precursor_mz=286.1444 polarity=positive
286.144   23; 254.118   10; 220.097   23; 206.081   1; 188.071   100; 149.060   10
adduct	[M+H]+
candidate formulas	C11H25Cl2N3O (-1.2 ppm), C17H19NO3 (+2.2 ppm), C15H21F2NS (+3.0 ppm), C11H21F2NO5 (-5.8 ppm); 24 CHNOPSFCl formulas within 10 ppm
formula	C17H19NO3
fragments	254.118 C16H16NO2+, 220.097 C12H14NO3+, 188.071 C11H10NO2+
smiles	COC(=O)c1cccc(CNC(=O)C2CC3C=CC2C3)c1
instrument	Bruker timsTOF Pro 2
collision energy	20 eV
ccs	171.1
